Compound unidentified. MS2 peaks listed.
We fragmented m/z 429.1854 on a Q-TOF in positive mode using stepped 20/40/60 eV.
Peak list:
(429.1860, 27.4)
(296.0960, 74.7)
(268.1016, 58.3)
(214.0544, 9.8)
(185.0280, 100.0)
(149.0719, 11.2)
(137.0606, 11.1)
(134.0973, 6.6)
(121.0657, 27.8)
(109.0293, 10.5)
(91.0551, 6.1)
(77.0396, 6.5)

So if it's [M+H]+, the molecule itself is 429.1854 - 1.0073 = 428.1781 Da.
Taking C23H28N2O4S from the 169 candidates at 10 ppm (+2.7 ppm error, RDBE 11).
Explained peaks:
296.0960 C14H18NO4S+, loss of C9H11N
268.1016 C13H18NO3S+, loss of C10H11NO
214.0544 C9H12NO3S+, loss of C14H17NO
185.0280 C8H9O3S+, loss of C15H20N2O
121.0657 C8H9O+, loss of C15H20N2O3S
Substructures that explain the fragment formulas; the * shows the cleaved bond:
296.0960 *C(=O)C1CCN(S(=O)(=O)c2ccc(OCC)cc2)CC1
268.1016 *C1CCN(S(=O)(=O)c2ccc(OCC)cc2)CC1
185.0280 *S(=O)(=O)c1ccc(OCC)cc1
121.0657 *c1ccc(OCC)cc1
Candidate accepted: C=CCN(C(=O)C1CCN(S(=O)(=O)c2ccc(OCC)cc2)CC1)c1ccccc1, C23H28N2O4S.
